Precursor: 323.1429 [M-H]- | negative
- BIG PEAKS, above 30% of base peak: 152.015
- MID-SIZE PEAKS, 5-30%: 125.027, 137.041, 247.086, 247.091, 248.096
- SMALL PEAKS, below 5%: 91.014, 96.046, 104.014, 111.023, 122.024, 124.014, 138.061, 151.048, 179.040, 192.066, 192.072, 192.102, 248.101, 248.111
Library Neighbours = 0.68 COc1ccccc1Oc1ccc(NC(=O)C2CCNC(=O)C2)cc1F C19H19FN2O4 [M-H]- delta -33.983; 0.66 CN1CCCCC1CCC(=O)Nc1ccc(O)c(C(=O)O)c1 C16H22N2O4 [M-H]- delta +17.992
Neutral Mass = 324.1485
Formula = C16H21FN2O4
Fragments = 248.096 C13H14NO4-, 152.015 C7H3FNO2-, 137.041 C8H6FO-
Smiles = C(CC(=O)Nc1ccc(OC)c(F)c1)N1CCCC1C(=O)OC
Instrument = Bruker timsTOF Pro 2
Collision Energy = 40 eV
Ccs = 179.6
